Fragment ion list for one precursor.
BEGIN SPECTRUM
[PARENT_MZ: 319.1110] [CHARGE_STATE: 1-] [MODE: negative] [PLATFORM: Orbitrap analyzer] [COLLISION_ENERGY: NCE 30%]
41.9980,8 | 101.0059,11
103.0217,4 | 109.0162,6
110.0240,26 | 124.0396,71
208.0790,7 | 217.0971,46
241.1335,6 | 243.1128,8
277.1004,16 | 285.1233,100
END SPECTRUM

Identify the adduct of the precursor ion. [M-H]-
Deduce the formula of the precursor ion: C16H19N2O3S-
What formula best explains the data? C16H20N2O3S
Report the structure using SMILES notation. Cc1cc(C)c(NC(=O)CN2C(=O)CSC(C)C2=O)c(C)c1
